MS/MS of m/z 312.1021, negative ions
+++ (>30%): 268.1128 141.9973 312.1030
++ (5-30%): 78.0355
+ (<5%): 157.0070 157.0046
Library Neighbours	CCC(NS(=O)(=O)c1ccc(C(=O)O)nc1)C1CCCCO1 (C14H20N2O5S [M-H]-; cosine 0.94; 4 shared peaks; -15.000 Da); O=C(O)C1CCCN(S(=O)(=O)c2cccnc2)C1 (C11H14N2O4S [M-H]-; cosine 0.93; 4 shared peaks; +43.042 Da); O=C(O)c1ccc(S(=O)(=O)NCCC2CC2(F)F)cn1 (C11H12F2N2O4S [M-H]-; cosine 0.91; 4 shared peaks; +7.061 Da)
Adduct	[M-H]-
Candidate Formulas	C13H19N3O4S (-0.8 ppm), C10H21Cl2N5O2 (+6.9 ppm), C16H15N3O4 (+10.0 ppm); 47 CHNOPSFCl formulas within 10 ppm
Formula	C13H19N3O4S
Fragments	268.1128 C12H18N3O2S-; 157.0070 C5H5N2O2S-; 141.9973 C5H4NO2S-; 78.0355 C5H4N-
Smiles	CCC(C(=O)O)N1CCN(S(=O)(=O)c2cccnc2)CC1
Instrument	Bruker timsTOF Pro 2
Collision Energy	stepped 20/40/60 eV
Ccs	166.9
